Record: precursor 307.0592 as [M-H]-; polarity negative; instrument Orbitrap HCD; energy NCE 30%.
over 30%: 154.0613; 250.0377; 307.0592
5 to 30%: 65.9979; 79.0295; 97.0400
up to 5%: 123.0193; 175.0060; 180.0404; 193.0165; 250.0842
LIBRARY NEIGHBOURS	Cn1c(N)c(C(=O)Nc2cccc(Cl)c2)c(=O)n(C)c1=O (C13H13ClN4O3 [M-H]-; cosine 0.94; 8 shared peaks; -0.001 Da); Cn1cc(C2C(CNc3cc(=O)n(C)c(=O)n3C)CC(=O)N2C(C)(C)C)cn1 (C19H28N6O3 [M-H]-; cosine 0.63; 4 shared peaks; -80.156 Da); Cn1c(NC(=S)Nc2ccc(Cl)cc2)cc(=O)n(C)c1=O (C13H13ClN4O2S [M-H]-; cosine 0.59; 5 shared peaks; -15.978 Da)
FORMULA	C13H13ClN4O3
FRAGMENTS	154.0613 C6H8N3O2-; 97.0400 C4H5N2O-; 79.0295 C4H3N2-
SMILES	Cn1c(NC(=O)Nc2cccc(Cl)c2)cc(=O)n(C)c1=O
